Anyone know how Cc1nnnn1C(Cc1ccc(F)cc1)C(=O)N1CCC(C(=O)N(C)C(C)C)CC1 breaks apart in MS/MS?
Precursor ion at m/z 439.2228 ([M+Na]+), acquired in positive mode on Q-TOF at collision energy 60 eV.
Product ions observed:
Tall (>30%): 164.105 [C8H15NNaO+]
Medium (5-30%): 94.064 [C6H8N+]
Short (<5%): 123.065 126.094 151.098
